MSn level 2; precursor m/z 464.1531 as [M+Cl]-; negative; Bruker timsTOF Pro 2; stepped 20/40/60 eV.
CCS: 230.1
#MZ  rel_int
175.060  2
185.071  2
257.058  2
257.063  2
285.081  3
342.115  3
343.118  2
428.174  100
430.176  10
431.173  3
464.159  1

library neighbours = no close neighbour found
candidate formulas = C16H28ClN9OS (+2.5 ppm), C23H28ClN3O3 (+4.1 ppm), C21H24FN5O4 (+5.7 ppm), C17H33ClFN3O4S (-6.4 ppm), C14H27F3N7O3P (-6.5 ppm); 133 CHNOPSFCl formulas within 10 ppm
formula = C23H28ClN3O3
fragments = 428.174 C23H27ClN3O3-
groups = amide; tertiary amine; benzene ring; morpholine; aryl chloride
smiles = O=C(Nc1ccc(Cl)c(CN2CCOCC2)c1)c1cccc(CN2CCOCC2)c1
